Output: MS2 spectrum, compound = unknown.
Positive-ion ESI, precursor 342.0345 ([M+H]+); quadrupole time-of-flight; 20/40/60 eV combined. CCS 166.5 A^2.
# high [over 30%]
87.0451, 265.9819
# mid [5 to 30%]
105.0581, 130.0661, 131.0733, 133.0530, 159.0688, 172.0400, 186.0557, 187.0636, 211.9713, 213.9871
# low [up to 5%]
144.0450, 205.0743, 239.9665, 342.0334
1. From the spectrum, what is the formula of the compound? C14H16BrNO4
2. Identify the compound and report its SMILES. O=C(CC1OCCCO1)N1CCOc2ccc(Br)cc21
